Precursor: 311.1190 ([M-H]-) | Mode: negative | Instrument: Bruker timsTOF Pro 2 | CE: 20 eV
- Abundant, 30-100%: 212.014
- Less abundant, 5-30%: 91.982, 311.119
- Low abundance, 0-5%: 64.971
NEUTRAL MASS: 312.1256
CANDIDATE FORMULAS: C15H21ClF4 (-1.6 ppm), C13H20N4O3S (+2.1 ppm), C11H22F2N4S2 (+2.8 ppm), C12H24O7S (+6.4 ppm); 41 CHNOPSFCl formulas within 10 ppm
FORMULA: C13H20N4O3S
FRAGMENTS: 212.014 C7H6N3O3S-; 91.982 CH2NO2S-
NAME: 2-{[(3-methylpiperidin-1-yl)sulfonyl]amino}-N-(pyridin-2-yl)acetamide
SMILES: CC1CCCN(S(=O)(=O)NCC(=O)Nc2ccccn2)C1
